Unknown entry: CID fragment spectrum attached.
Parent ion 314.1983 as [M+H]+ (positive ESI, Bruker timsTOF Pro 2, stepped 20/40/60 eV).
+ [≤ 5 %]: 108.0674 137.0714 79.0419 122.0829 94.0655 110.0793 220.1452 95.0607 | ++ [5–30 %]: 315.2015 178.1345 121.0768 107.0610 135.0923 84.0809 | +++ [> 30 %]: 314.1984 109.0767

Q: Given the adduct [M+H]+, what is the neutral mass? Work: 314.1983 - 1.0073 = 313.1910 Da.
10 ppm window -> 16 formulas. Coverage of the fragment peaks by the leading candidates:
C14H24FN5O2 -1.2 ppm, 78%
C17H23N5O +2.4 ppm, 78%
C15H28N3O2P -2.8 ppm, 78%
C14H27N5OS -8.3 ppm, 78%
Rather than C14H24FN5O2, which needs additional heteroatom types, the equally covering C17H23N5O is selected (+2.4 ppm, RDBE 9).
Working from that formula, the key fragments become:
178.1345 C10H16N3+, loss of C7H8N2O
135.0923 C8H11N2+, loss of C9H13N3O
121.0768 C7H9N2+, loss of C10H15N3O
109.0767 C6H9N2+, loss of C11H15N3O
107.0610 C6H7N2+, loss of C11H17N3O
Pieces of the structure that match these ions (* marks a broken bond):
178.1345 *N1CCCN(c2ccncc2)CC1
109.0767 *Cc1c(C)n[nH]c1C
107.0610 *Cc1c(C)n[nH]c1C
Compound: Cc1n[nH]c(C)c1CC(=O)N1CCCN(c2ccncc2)CC1; Formula: C17H23N5O
